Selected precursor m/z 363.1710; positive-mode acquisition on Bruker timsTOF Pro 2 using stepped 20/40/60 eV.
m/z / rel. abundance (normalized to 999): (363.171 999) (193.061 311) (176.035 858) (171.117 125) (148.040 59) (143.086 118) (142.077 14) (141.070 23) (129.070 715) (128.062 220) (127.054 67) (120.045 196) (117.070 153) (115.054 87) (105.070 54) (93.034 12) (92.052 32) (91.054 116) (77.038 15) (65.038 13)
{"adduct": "[M+H]+", "diagnostic_ions": "91.054 = benzyl/tropylium", "formula": "C22H22N2O3", "smiles": "C12CCC(Cc3ccccc3C1)C2NC(=O)c1cccc2c1oc(=O)n2C", "name": "3-methyl-2-oxo-N-{tricyclo[8.2.1.0,3,8]trideca-3,5,7-trien-13-yl}-2,3-dihydro-1,3-benzoxazole-7-carboxamide"}
